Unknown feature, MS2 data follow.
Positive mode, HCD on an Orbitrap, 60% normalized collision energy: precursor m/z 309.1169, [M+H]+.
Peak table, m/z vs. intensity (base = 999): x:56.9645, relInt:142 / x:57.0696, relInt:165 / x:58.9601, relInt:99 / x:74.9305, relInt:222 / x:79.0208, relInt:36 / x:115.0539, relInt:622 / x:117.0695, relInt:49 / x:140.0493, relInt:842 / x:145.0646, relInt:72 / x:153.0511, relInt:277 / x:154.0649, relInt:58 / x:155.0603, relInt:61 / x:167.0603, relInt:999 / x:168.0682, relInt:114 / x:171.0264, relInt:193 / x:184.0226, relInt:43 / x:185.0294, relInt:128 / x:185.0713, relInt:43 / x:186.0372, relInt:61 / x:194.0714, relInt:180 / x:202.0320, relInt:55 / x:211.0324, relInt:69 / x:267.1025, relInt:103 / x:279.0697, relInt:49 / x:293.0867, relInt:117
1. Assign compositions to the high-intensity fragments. 293.0867 C16H13N4S+, 279.0697 C15H11N4S+, 57.0696 C4H9+
2. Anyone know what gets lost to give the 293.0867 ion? CH4
3. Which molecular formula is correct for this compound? C17H16N4S
4. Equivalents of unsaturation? 12
5. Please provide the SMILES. CC(C)(C)c1nnc2sc(-c3cccc4ccccc34)nn12
